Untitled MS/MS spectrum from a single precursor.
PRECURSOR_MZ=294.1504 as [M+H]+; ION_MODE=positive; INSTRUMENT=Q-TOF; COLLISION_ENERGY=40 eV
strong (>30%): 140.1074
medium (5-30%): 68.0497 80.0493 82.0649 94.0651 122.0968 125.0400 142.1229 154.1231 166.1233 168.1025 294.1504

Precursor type [M+H]+; M(neutral) = 294.1504 - 1.0073 = 293.1431 Da.
formula_candidates=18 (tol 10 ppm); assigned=C16H20FNO3; error=+1.4 ppm; rdbe=7
Formulas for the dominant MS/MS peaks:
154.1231 C9H16NO+, loss of C7H5FO2
142.1229 C8H16NO+, loss of C8H5FO2
140.1074 C8H14NO+, loss of C8H7FO2
125.0400 C7H6FO+, loss of C9H15NO2
94.0651 C6H8N+, loss of C10H13FO3
82.0649 C5H8N+, loss of C11H13FO3
68.0497 C4H6N+, loss of C12H15FO3
For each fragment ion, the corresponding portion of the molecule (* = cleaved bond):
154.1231 *C(=O)N1CC2CCCC(C1)C2*
142.1229 *N1CC2CCCC(C1)C2O
140.1074 *N1CC2CCCC(C1)C2O
125.0400 *COc1cccc(F)c1
With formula C16H20FNO3, the structure that explains the spectrum is O=C(COc1cccc(F)c1)N1CC2CCCC(C1)C2O.
